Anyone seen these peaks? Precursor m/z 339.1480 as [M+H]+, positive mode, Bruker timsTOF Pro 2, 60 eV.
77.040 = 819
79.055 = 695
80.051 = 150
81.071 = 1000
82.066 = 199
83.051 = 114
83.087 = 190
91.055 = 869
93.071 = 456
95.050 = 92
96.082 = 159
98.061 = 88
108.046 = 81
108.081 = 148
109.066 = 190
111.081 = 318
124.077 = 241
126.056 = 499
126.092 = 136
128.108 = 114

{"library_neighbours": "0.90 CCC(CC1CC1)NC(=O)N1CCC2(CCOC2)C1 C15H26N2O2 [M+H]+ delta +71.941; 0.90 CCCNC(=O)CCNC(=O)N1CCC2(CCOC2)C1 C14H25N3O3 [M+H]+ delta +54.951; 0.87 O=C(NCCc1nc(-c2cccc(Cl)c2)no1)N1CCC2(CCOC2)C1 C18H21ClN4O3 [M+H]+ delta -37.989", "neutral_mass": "338.1397", "candidate_formulas": "C17H23ClN2O3 (+3.0 ppm), C12H23FN4O4S (-5.0 ppm), C11H24ClN6O2P (+6.0 ppm); 54 CHNOPSFCl formulas within 10 ppm", "formula": "C17H23ClN2O3", "fragments": "91.055 C7H7+; 81.071 C6H9+; 77.040 C6H5+", "smiles": "C12(CCOC1)CCN(C(=O)NCC(C)Oc1ccc(Cl)cc1)C2"}
